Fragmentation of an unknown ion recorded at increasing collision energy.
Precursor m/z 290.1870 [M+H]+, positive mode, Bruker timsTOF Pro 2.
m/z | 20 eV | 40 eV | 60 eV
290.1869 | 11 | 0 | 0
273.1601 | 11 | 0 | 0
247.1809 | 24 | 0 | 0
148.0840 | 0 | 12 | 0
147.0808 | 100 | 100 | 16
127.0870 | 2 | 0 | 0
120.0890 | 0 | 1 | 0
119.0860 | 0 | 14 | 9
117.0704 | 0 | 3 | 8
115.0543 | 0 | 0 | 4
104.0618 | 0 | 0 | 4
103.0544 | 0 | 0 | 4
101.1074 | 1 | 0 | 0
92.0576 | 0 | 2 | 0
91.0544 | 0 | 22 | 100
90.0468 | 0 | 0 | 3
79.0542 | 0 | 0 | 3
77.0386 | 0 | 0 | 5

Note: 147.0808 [C10H11O+] is the top peak at low CE, replaced by 91.0544 [C7H7+] once the energy is high.
FORMULA	C16H23N3O2
SMILES	C(CC)c1ccc(C(=O)N2CCCN(C(N)=O)CC2)cc1
